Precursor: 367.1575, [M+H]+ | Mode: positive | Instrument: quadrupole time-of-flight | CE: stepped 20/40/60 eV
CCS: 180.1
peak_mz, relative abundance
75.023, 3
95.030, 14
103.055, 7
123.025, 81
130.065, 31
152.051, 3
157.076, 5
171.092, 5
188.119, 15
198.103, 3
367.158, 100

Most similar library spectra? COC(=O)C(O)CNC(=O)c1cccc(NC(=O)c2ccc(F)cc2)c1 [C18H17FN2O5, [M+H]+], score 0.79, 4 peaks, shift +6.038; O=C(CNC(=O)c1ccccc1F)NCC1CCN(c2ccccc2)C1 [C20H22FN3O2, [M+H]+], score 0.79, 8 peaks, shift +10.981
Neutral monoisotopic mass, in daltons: 366.1492
Anyone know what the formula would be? C20H19FN4O2
Structure, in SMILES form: Cc1nccn1-c1ccccc1CNC(=O)CNC(=O)c1ccccc1F
